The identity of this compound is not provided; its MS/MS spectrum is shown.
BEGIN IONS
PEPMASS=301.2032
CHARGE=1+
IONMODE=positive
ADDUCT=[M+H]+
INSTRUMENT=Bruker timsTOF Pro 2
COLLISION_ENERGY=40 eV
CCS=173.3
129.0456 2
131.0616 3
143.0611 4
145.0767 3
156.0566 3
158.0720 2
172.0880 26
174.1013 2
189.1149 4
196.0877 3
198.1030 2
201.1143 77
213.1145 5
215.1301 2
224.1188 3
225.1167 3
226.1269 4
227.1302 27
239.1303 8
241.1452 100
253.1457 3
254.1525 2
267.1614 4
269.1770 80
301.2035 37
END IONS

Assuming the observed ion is [M+H]+, M is 301.2032 - 1.0073 = 300.1959 Da.
Considering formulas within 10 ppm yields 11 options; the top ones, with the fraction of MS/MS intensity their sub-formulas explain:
C17H24N4O +3.0 ppm, 93%
C16H28O5 +7.5 ppm, 79%
C10H21FN10 +8.2 ppm, 62%
Note: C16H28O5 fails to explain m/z 189.1149, but C17H24N4O accounts for it as C10H13N4+.
The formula C17H24N4O best accounts for the observed fragments, at +3.0 ppm and RDBE 8.
Interpreting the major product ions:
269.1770 C16H21N4+, loss of methanol (CH4O)
241.1452 C14H17N4+, loss of C3H8O
227.1302 C13H15N4+, loss of C4H10O
201.1143 C11H13N4+, loss of C6H12O
172.0880 C10H10N3+, loss of C7H15NO
Structural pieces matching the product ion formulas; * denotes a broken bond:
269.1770 *C1CCN(c2nc(N(C)C)c3ccccc3n2)CC1C
241.1452 *CN(CC(*)C)c1nc(N(C)C)c2ccccc2n1
172.0880 *c1nc(N(C)C)c2ccccc2n1
Our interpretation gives 2-(4-methoxy-3-methylpiperidin-1-yl)-N,N-dimethylquinazolin-4-amine (C17H24N4O): C1(C)CN(c2nc(N(C)C)c3ccccc3n2)CCC1OC
